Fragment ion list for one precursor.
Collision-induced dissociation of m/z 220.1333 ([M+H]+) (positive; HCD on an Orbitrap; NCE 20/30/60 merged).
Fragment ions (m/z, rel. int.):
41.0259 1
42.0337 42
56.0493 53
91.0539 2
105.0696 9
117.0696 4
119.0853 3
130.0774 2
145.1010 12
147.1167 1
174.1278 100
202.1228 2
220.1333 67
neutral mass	219.1259
precursor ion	C13H18NO2+
fragments	174.1278 C12H16N+; 145.1010 C11H13+; 117.0696 C9H9+; 105.0696 C8H9+; 56.0493 C3H6N+; 42.0337 C2H4N+
neutral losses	CH2O2 (formic acid (or H2O + CO)) to 174.1278
formula	C13H17NO2
rdbe	6
groups	carboxylic acid, secondary amine, benzene ring, piperidine
smiles	Cc1ccc(C2(C(=O)O)CCNCC2)cc1
